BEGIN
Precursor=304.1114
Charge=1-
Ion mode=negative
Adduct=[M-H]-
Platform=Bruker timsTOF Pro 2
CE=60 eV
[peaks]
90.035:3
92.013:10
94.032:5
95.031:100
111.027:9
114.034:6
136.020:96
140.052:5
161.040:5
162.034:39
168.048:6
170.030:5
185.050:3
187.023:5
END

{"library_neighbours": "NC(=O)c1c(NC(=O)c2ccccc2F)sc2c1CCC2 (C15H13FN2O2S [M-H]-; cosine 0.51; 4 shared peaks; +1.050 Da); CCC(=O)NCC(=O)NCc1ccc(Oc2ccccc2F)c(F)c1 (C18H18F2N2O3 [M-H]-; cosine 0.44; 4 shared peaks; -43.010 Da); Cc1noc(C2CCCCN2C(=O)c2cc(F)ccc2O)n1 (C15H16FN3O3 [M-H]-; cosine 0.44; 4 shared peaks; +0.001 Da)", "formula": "C15H16FN3O3", "groups": "ester; methoxy; benzene ring; aryl fluoride", "smiles": "COC(=O)c1ccc(NC(C)c2cc(F)ccc2OC)nn1", "name": "methyl 6-{[1-(5-fluoro-2-methoxyphenyl)ethyl]amino}pyridazine-3-carboxylate"}
